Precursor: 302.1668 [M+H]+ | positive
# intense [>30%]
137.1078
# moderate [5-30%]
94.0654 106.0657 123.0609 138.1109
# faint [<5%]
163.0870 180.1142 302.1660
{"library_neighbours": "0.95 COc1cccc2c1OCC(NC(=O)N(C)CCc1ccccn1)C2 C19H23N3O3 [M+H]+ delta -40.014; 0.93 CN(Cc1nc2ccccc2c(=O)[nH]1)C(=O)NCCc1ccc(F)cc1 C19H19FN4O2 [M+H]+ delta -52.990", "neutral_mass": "301.1590", "formula": "C17H20FN3O", "name": "1-[1-(4-fluorophenyl)ethyl]-3-methyl-3-[2-(pyridin-2-yl)ethyl]urea", "smiles": "CC(NC(=O)N(C)CCc1ccccn1)c1ccc(F)cc1", "instrument": "Bruker timsTOF Pro 2", "collision_energy": "20 eV", "ccs": "168.2"}
